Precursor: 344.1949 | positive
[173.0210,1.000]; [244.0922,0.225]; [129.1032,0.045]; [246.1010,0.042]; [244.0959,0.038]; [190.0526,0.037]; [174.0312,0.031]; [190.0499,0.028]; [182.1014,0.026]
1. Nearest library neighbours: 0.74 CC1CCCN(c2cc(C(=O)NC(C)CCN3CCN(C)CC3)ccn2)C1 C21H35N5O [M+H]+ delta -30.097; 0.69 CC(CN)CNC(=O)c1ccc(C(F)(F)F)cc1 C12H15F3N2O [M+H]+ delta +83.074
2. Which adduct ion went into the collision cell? [M+H]+
3. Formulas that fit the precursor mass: C17H24F3N3O (+1.4 ppm), C15H21N9O (+2.1 ppm), C11H26FN5O6 (+2.7 ppm); 37 CHNOPSFCl formulas within 10 ppm
4. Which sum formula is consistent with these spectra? C17H24F3N3O
5. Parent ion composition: C17H25F3N3O+
6. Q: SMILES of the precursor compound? CC(CNC(=O)c1cccc(C(F)(F)F)c1)CN1CCN(C)CC1
7. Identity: N-[2-methyl-3-(4-methylpiperazin-1-yl)propyl]-3-(trifluoromethyl)benzamide
8. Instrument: Bruker timsTOF Pro 2
9. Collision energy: 40 eV
10. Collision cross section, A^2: 180.5
